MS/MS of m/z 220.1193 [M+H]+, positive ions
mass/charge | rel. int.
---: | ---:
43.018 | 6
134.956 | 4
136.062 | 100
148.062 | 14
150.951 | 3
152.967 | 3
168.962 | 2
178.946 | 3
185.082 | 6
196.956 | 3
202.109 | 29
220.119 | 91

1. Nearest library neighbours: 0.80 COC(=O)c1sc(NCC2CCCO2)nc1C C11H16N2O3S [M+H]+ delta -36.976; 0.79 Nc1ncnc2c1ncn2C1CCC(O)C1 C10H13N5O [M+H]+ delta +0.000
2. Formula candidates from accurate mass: C10H13N5O (+0.1 ppm), C10H21NS2 (+2.2 ppm)
3. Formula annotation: C10H13N5O
4. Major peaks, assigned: 202.109 C10H12N5+, 148.062 C6H6N5+, 136.062 C5H6N5+
5. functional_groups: alcohol; imidazole; pyrimidine
6. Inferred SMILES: C(C)(=CCNc1ncnc2nc[nH]c12)CO
7. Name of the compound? trans-Zeatin
8. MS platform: Orbitrap ID-X
9. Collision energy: NCE 20%
